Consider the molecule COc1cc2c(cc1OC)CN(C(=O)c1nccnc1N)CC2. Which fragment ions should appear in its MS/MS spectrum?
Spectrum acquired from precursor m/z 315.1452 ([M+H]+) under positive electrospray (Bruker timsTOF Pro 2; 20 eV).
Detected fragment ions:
abundant [30-100%]	165.0915, 192.1024, 315.1455
less abundant [5-30%]	96.0560, 177.0905, 194.1166
low abundance [0-5%]	94.0406, 122.0351, 124.0507
